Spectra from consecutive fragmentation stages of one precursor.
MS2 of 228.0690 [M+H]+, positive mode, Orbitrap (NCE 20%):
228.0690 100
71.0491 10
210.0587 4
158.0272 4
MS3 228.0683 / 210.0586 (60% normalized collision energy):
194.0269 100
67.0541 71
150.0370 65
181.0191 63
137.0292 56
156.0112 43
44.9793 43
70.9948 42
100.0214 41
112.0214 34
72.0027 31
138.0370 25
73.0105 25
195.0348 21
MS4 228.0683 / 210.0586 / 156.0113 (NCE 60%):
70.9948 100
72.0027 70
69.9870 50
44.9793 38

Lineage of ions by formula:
C10H14NO3S+, minus H2O gives C10H12NO2S+, minus C4H6 gives C6H6NO2S+
{"formula": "C10H13NO3S", "smiles": "Cc1nc(C2CCCOC2)sc1C(=O)O"}
